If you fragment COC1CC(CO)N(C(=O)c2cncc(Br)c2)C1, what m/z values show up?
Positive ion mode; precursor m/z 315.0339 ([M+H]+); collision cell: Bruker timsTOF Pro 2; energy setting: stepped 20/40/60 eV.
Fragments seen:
76.0190 (6.5)
82.0658 (3.3)
128.9344 (4.3)
130.0872 (4.7)
130.9500 (3.8)
155.9453 (93.4)
157.9611 (11.5)
183.9401 (77.6)
185.9561 (25.7)
264.9972 (11.0)
297.0238 (55.3)
315.0343 (100.0)
Ion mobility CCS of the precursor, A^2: 164.1
